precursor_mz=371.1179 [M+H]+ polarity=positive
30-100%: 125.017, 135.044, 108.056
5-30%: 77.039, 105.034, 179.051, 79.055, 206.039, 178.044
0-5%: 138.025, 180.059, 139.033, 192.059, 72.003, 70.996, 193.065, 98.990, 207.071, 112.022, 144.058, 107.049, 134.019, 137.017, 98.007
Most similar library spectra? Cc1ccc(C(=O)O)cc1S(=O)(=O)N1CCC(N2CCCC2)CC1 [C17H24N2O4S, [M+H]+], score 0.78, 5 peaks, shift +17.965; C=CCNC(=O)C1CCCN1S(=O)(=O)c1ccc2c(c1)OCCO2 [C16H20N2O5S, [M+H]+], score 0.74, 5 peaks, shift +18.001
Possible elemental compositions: C18H18N4O3S (+1.8 ppm), C17H22O7S (+5.4 ppm), C20H19ClN2O3 (+6.0 ppm); 124 CHNOPSFCl formulas within 10 ppm
Suggest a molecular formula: C18H18N4O3S
Peak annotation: 135.044 C8H7O2+, 125.017 C5H5N2S+, 77.039 C6H5+
What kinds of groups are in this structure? amide, benzene ring, pyrazole, thiazole
Resolved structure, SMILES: Cc1nc(-c2cnn(C)c2)sc1C(=O)N(C)Cc1ccc2c(c1)OCO2
Compound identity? N-[(1,3-dioxaindan-5-yl)methyl]-N,4-dimethyl-2-(1-methyl-1H-pyrazol-4-yl)-1,3-thiazole-5-carboxamide
Which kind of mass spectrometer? Bruker timsTOF Pro 2
Collision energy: 60 eV
CCS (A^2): 189.3
